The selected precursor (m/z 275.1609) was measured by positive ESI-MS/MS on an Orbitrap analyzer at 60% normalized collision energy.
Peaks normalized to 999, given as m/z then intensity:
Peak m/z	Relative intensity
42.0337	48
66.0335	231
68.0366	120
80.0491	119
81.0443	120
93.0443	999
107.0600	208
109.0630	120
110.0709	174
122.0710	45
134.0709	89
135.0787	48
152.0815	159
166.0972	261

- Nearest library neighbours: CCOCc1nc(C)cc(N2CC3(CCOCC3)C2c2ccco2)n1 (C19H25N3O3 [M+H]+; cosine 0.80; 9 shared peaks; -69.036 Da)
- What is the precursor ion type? [M+H]+
- From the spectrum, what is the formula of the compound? C13H18N6O
- IHD? 8
- Resolved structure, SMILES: COCc1nc(C)cc(N2CC(c3n[nH]c(C)n3)C2)n1
